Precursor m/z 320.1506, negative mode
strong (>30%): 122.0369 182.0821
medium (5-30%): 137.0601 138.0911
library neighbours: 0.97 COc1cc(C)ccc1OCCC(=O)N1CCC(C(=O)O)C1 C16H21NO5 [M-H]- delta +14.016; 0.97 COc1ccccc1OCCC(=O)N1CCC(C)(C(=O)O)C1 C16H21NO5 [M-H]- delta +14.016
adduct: [M-H]-
formula: C17H23NO5
fragments: 182.0821 C9H12NO3-, 138.0911 C8H12NO-, 137.0601 C8H9O2-, 122.0369 C7H6O2-
rdbe: 7
smiles: COc1cc(C)ccc1OCCC(=O)N1CCCC(C(=O)O)C1
instrument: Bruker timsTOF Pro 2
collision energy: stepped 20/40/60 eV
ccs: 188.9
